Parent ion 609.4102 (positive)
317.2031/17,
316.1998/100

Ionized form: [2M+Na]+. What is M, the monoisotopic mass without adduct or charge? 293.2103. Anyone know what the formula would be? C16H27N3O2. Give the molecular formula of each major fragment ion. 316.1998 C16H27N3NaO2+. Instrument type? Bruker timsTOF Pro 2. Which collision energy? 20 eV. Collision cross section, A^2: 254.6.
